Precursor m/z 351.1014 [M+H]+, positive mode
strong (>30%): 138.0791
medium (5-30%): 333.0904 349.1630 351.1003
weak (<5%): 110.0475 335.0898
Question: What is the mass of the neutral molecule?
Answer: 350.0936
Question: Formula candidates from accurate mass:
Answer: C16H18N2O5S (+1.4 ppm), C21H15FO4 (-3.8 ppm), C15H19N4O2PS (-7.2 ppm), C12H20ClN4O4P (+8.7 ppm); 114 CHNOPSFCl formulas within 10 ppm
Question: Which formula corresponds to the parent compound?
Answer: C16H18N2O5S
Question: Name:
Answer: 5-[(1-ethyl-2-oxo-1,2-dihydropyridin-3-yl)sulfamoyl]-2,3-dimethylbenzoic acid
Question: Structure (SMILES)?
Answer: CCn1cccc(NS(=O)(=O)c2cc(C)c(C)c(C(=O)O)c2)c1=O
Question: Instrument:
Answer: Bruker timsTOF Pro 2
Question: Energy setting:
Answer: 20 eV
Question: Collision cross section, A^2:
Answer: 176.1
